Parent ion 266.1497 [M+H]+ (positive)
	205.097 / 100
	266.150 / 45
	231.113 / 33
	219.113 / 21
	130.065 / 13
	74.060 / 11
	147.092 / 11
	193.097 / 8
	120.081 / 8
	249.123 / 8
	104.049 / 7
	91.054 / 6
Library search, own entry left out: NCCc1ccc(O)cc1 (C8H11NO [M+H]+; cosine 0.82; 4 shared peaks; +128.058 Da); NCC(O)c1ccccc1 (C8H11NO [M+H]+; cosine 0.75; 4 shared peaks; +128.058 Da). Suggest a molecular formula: C13H19N3O3. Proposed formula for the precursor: C13H20N3O3+. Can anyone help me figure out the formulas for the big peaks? 231.113 C13H15N2O2+; 219.113 C12H15N2O2+; 205.097 C11H13N2O2+. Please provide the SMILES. NCC(O)CNc1ccc(N2CCOCC2=O)cc1. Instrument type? Orbitrap ID-X, MSn scans merged into one pseudo-MS2. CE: merged NCE 20/30/40/60.
